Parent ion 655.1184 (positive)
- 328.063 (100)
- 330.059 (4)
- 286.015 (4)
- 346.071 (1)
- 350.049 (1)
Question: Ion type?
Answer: [2M+H]+
Question: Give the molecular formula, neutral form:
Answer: C12H13F4NO3S
Question: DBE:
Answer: 5
Question: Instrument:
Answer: Bruker timsTOF Pro 2
Question: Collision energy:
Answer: 20 eV
Question: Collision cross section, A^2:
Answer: 218.9
